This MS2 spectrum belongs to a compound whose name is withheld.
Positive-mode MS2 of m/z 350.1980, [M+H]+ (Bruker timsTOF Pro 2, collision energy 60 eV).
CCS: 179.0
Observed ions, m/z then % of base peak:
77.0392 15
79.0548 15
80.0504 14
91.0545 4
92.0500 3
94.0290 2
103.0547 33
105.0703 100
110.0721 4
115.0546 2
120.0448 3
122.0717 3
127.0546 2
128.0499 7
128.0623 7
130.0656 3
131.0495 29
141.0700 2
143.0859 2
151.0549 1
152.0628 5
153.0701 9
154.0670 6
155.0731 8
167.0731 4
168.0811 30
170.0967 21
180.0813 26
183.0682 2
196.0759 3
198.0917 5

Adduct [M+H]+ -> M = 350.1980 - 1.0073 = 349.1907 Da
Tolerance 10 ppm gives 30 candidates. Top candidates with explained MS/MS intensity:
C20H23N5O +1.3 ppm, 95%
C17H24FN5O2 -1.9 ppm, 92%
C18H28N3O2P -3.4 ppm, 90%
Fragment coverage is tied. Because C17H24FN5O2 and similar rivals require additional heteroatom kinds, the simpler C20H23N5O is chosen (+1.3 ppm; RDBE 12).
Assigned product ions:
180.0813 C13H10N+, loss of C7H14N4O
170.0967 C12H12N+, loss of C8H12N4O
168.0811 C12H10N+, loss of C8H14N4O
105.0703 C8H9+, loss of C12H15N5O
103.0547 C8H7+, loss of C12H17N5O
Fragment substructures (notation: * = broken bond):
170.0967 *c1cccn1CCc1ccccc1
168.0811 *c1cccn1CCc1ccccc1
105.0703 *CCc1ccccc1
103.0547 *CCc1ccccc1
Name: N-methyl-1-(2-phenylethyl)-N-({5H,6H,7H-pyrrolo[2,1-c][1,2,4]triazol-3-yl}methyl)-1H-pyrrole-2-carboxamide; Formula: C20H23N5O; SMILES: CN(Cc1nnc2n1CCC2)C(=O)c1cccn1CCc1ccccc1
